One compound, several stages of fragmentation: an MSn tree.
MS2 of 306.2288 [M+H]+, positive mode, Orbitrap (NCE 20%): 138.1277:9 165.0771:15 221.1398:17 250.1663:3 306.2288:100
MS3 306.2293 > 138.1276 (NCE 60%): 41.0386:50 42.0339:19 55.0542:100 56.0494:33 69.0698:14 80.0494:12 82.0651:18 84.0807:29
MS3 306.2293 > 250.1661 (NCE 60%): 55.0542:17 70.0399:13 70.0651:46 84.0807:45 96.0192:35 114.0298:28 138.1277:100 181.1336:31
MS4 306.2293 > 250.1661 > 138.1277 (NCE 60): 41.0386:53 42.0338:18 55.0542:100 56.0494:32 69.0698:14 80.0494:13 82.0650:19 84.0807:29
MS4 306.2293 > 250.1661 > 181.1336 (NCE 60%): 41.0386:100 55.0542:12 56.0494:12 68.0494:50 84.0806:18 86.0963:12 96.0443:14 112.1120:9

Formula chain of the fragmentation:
C16H28N5O+ -(C7H12N4O)-> C9H16N+
C16H28N5O+ -(C4H8)-> C12H20N5O+ -(C3H4N4O)-> C9H16N+
C16H28N5O+ -(C4H8)-> C12H20N5O+ -(C2H3N3)-> C10H17N2O+
Q: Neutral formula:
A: C16H27N5O
Q: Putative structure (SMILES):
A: CC(C)(C)n1cnc(C(=O)NC2CC(N3CCCCC3)C2)n1
